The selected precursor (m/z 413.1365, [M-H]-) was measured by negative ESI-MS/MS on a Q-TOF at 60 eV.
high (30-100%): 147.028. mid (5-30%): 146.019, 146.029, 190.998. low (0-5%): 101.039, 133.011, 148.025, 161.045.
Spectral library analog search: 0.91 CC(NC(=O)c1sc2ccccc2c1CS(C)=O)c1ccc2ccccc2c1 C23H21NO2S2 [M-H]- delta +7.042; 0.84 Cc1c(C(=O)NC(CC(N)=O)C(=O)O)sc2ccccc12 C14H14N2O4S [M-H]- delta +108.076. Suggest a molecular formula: C22H26N2O2S2. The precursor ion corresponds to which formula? C22H25N2O2S2-. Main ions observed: 190.998 C10H7S2-, 147.028 C9H7S-, 146.019 C9H6S-. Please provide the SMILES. c1ccc(C)c(N(CC)CCNC(=O)c2sc3ccccc3c2CS(C)=O)c1.
